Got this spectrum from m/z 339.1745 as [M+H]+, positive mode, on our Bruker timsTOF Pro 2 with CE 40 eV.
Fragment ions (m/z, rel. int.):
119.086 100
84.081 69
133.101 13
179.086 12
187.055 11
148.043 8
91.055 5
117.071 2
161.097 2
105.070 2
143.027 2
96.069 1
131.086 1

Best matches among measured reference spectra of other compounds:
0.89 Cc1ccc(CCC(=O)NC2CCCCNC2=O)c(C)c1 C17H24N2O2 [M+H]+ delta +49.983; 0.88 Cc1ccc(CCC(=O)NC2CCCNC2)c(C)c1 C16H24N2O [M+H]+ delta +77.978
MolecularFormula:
C17H26N2O3S
Annotated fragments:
148.043 C5H10NO2S+; 133.101 C10H13+; 119.086 C9H11+; 91.055 C7H7+; 84.081 C5H10N+
Any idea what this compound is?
1-[3-(2,4-dimethylphenyl)propanoyl]-N-methylpiperidine-3-sulfonamide
What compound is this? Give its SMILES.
CNS(=O)(=O)C1CCCN(C(=O)CCc2ccc(C)cc2C)C1
